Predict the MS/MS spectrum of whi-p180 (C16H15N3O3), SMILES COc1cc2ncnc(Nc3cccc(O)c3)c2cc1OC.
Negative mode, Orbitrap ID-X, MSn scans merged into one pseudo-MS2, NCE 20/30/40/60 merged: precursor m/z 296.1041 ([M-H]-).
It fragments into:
280.0717 100
266.0561 96
296.1032 85
265.0483 73
281.0796 60
238.0615 30
210.0668 25
237.0537 17
220.0510 16
159.0199 14
236.0458 11
252.0770 11
